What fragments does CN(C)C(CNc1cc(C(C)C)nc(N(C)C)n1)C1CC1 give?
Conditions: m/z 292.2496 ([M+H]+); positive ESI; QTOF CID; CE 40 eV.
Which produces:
71.0727 : 17 "C4H9N+";
95.0605 : 25;
98.0966 : 17 "C6H12N+";
112.1124 : 55 "C7H14N+";
164.1182 : 22 "C9H14N3+";
165.1153 : 36 "C8H13N4+";
166.1225 : 47 "C8H14N4+";
179.1309 : 20 "C9H15N4+";
181.1453 : 100 "C9H17N4+";
217.1443 : 23 "C12H17N4+";
231.1611 : 27 "C13H19N4+";
247.1917 : 90 "C14H23N4+"
